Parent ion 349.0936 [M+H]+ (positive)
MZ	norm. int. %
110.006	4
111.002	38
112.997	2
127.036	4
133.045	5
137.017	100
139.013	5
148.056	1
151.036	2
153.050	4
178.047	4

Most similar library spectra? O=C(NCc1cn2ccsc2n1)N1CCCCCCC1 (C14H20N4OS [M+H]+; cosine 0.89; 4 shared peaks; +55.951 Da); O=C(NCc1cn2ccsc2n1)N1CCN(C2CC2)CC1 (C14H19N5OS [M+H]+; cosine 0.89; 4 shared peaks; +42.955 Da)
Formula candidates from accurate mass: C16H14F2N4OS (+2.0 ppm), C15H19ClF2N2OS (-3.3 ppm), C16H17N2O5P (-3.4 ppm), C11H25O6PS2 (+9.5 ppm); 107 CHNOPSFCl formulas within 10 ppm
What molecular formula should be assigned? C16H14F2N4OS
What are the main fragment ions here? 178.047 C10H6F2N+; 153.050 C9H7F2+; 133.045 C9H6F+; 127.036 C7H5F2+
Functional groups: urea, benzene ring, imidazole, thiazole, aryl fluoride
Structure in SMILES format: O=C(NCc1cn2ccsc2n1)N1CCc2c(F)ccc(F)c2C1
MS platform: Bruker timsTOF Pro 2
Collision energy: 60 eV
Collision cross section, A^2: 181.1
